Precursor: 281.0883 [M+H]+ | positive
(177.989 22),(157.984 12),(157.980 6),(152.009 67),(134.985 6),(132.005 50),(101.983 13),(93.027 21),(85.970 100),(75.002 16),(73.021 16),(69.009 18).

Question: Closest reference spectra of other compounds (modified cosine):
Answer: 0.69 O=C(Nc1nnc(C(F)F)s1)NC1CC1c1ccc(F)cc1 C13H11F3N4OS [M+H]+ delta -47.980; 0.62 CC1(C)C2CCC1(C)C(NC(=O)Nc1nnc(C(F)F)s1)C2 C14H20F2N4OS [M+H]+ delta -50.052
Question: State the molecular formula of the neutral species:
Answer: C9H14F2N4O2S
Question: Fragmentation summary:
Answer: 177.989 C4H2F2N3OS+, 152.009 C3H4F2N3S+, 69.009 C2HN2O+
Question: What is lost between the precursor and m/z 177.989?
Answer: C5H13NO
Question: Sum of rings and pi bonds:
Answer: 4
Question: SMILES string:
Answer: CC(C)C(O)CNC(=O)Nc1nnc(C(F)F)s1
Question: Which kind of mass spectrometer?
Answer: Bruker timsTOF Pro 2
Question: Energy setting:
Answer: 60 eV
Question: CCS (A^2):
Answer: 158.8
